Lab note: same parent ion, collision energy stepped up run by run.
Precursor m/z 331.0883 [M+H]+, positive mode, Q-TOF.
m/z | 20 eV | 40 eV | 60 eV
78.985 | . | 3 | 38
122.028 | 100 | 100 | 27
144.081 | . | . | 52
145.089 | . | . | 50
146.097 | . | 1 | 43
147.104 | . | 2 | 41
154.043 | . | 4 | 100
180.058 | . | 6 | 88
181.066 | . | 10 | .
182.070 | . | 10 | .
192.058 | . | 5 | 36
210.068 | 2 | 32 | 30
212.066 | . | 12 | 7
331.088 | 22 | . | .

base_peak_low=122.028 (C3H8NO2S+); base_peak_high=154.043 (C8H9ClN+)
Propose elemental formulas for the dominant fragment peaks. 210.068 C11H13ClNO+, 192.058 C11H11ClN+, 180.058 C10H11ClN+, 154.043 C8H9ClN+, 147.104 C10H13N+, 146.097 C10H12N+, 145.089 C10H11N+, 144.081 C10H10N+. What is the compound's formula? C14H19ClN2O3S. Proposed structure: Cc1cc(Cl)cc2c1N(C(=O)CN(C)S(C)(=O)=O)CCC2.
